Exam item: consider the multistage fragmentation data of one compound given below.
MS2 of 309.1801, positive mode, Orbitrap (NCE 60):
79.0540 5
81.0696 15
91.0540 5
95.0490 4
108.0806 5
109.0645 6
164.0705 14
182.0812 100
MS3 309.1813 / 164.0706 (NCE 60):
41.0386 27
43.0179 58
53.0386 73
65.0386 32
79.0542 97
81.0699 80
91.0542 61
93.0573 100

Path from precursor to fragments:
C16H25N2O4+, minus C7H15NO2 gives C9H10NO2+
{"adduct": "[M+H]+", "formula": "C16H24N2O4", "smiles": "C(=O)(NC1(CCO)CCOCC1)c1cc(C)c(CC)[nH]c1=O"}
